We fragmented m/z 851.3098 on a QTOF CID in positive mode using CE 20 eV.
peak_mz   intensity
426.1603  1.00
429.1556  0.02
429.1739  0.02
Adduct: [2M+H]+
Neutral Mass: 425.1522
Formula: C21H23N5O3S
